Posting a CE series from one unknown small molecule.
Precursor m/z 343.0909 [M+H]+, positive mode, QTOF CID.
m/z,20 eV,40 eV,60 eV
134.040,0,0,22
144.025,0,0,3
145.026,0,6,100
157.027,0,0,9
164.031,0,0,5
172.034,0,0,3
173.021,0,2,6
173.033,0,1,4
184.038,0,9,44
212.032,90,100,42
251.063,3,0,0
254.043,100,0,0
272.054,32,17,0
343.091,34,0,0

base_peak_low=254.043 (C12H7F3NO2+); base_peak_high=145.026 (C7H4F3+)
Question: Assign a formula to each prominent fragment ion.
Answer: 272.054 C12H9F3NO3+; 254.043 C12H7F3NO2+; 212.032 C10H5F3NO+; 184.038 C9H5F3N+; 145.026 C7H4F3+
Question: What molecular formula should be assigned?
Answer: C15H13F3N2O4
Question: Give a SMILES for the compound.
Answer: FC(F)(F)c1ccc(-c2noc(C)c2C(=O)OC(C)C(N)=O)cc1
